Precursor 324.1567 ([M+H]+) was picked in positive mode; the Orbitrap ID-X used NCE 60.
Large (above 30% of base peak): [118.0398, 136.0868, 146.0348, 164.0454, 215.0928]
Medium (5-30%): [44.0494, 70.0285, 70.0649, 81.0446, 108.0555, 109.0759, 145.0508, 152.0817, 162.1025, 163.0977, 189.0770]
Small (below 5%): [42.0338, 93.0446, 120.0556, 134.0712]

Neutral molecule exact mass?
323.1495
What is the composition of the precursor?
C16H18N7O+
Which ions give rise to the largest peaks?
215.0928 C11H11N4O+, 146.0348 C7H4N3O+, 136.0868 C7H10N3+, 118.0398 C6H4N3+, 81.0446 C4H5N2+
Can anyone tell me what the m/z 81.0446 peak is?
C4H5N2+
The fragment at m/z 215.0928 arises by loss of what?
C5H7N3
Proposed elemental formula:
C16H17N7O
Rings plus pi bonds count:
12
What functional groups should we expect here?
amide; aniline nitrogen; piperazine; imidazole; pyrimidine
Canonical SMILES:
Cc1cncnc1N1CCN(C(=O)c2ccc3nccn3n2)CC1
